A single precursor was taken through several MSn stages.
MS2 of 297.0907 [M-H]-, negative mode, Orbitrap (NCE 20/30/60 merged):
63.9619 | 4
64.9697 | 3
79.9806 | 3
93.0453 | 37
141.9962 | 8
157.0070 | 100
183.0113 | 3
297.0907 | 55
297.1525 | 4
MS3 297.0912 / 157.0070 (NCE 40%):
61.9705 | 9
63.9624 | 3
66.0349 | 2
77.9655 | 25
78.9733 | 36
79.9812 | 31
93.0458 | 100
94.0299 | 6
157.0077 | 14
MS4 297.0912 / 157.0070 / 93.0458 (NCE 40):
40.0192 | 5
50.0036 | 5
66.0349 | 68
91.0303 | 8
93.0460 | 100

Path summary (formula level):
C13H17N2O4S-, minus C8H12O2 gives C5H5N2O2S-
Molecular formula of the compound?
C13H18N2O4S
Structure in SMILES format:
S(=O)(=O)(NCC1CCC(C(=O)O)CC1)c1cccnc1
